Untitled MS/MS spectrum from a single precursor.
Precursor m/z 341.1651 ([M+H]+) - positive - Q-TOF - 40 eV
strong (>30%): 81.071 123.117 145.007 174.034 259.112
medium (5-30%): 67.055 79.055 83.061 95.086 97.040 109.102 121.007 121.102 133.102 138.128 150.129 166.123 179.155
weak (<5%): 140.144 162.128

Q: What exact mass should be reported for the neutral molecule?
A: 340.1569
Q: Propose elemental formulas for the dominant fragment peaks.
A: 259.112 C11H19N2O3S+, 145.007 C4H5N2O2S+, 123.117 C9H15+
Q: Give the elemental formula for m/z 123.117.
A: C9H15+
Q: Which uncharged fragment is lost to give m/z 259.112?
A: C4H6N2
Q: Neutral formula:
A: C15H24N4O3S
Q: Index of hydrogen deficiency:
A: 6
Q: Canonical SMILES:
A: Cn1cc(S(=O)(=O)NCC(=O)N2CC(C)(C)C3CCCC32)cn1
